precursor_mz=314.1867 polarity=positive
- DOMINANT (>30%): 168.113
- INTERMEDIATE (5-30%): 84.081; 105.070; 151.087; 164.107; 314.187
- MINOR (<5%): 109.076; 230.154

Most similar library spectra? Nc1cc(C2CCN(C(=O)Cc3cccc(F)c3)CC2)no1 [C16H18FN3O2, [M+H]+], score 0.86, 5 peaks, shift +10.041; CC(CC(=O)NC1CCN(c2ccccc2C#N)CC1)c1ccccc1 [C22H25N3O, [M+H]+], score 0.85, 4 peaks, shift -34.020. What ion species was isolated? [M+H]+. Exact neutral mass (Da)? 313.1790. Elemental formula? C18H23N3O2. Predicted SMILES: Cc1nc(C2(NC(=O)CC(C)c3ccccc3)CCCC2)no1. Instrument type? Orbitrap ID-X. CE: 15% (normalized).
